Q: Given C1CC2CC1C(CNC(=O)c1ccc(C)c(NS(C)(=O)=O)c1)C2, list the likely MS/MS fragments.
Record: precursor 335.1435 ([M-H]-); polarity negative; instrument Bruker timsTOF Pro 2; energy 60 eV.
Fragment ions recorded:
1) 63.9618 32.1
2) 76.9688 7.1
3) 78.9853 100.0
4) 105.0575 3.8
5) 106.0653 8.9
6) 120.0817 4.8
7) 257.1651 38.2
